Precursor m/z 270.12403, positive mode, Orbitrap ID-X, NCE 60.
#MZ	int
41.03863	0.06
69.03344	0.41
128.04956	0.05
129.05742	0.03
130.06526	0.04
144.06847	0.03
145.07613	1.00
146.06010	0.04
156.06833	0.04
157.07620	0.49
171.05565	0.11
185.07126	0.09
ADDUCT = [M+H]+
FORMULA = C15H15N3O2
FRAGMENTS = 185.07126 C11H9N2O+; 171.05565 C10H7N2O+; 157.07620 C10H9N2+; 145.07613 C9H9N2+; 130.06526 C9H8N+; 128.04956 C9H6N+; 69.03344 C4H5O+; 41.03863 C3H5+
SMILES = O=C(CNC(=O)C1CC1)Nc1cccc2ncccc12
